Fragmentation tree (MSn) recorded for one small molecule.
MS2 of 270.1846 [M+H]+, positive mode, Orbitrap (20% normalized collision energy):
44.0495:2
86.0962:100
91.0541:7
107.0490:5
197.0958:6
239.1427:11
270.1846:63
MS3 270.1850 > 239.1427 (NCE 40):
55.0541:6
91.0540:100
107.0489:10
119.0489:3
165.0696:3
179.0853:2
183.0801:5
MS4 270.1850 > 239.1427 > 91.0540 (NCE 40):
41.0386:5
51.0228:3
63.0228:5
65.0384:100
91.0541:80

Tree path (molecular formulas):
C18H24NO+ -(CH5N)-> C17H19O+ -(C10H12O)-> C7H7+
1. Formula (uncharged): C18H23NO
2. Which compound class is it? Benzenoids > Benzene and substituted derivatives > Diphenylmethanes
3. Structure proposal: CNCCCCOc1ccccc1Cc1ccccc1
4. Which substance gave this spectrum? Bifemelane
